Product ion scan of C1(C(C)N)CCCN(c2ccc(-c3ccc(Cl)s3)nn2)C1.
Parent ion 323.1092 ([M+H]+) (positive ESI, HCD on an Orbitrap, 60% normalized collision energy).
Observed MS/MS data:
m=44.050 i=5 / m=55.054 i=9 / m=67.054 i=14 / m=81.070 i=5 / m=95.086 i=6 / m=161.017 i=14 / m=175.033 i=6 / m=188.028 i=5 / m=194.978 i=16 / m=196.994 i=7 / m=202.044 i=6 / m=211.009 i=19 / m=212.005 i=9 / m=224.005 i=20 / m=238.020 i=100 / m=278.052 i=7
